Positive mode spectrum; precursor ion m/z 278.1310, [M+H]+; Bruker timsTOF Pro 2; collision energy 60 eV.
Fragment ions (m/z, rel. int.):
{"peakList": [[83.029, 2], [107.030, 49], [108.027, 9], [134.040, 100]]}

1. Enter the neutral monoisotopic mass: 277.1227
2. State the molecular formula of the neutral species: C14H16FN3O2
3. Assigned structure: COC1CC(C(N)=O)N(Cc2ccc(C#N)cc2F)C1
